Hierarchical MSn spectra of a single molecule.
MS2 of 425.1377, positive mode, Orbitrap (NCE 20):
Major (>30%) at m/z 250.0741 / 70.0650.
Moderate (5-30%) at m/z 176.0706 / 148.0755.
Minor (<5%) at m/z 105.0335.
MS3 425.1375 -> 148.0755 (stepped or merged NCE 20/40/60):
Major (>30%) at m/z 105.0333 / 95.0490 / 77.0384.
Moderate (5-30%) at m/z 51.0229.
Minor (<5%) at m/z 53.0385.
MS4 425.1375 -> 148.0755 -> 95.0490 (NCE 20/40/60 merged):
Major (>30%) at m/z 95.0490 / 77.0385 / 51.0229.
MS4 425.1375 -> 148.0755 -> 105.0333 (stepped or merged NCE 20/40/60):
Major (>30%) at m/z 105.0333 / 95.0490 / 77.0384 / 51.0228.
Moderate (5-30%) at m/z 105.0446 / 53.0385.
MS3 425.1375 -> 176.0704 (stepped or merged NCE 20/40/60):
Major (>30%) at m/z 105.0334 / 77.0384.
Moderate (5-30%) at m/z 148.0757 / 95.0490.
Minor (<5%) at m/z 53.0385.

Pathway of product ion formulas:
C22H22ClN4O3+ -(C13H12ClN3O2)-> C9H10NO+ -(C3H3N)-> C6H7O+
C22H22ClN4O3+ -(C13H12ClN3O2)-> C9H10NO+ -(C2H5N)-> C7H5O+
C22H22ClN4O3+ -(C12H12ClN3O)-> C10H10NO2+
{"adduct": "[M+H]+", "formula": "C22H21ClN4O3", "smiles": "C1CCN(C(=O)C(C)NC(=O)c2ccccc2)C1c1nc(-c2cccc(Cl)c2)no1", "name": "N-(1-{2-[3-(3-CHLOROPHENYL)-1,2,4-OXADIAZOL-5-YL]PYRROLIDIN-1-YL}-1-OXOPROPAN-2-YL)BENZAMIDE"}
